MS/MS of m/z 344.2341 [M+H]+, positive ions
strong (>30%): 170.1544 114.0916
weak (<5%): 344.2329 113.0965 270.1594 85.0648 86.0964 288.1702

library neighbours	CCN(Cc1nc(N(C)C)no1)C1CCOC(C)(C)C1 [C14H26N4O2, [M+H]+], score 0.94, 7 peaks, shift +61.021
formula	C20H29N3O2
precursor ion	C20H30N3O2+
smiles	CCc1ccc(-c2noc(CN(CC)C3CCOC(C)(C)C3)n2)cc1
instrument	Bruker timsTOF Pro 2
collision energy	20 eV
ccs	194.2
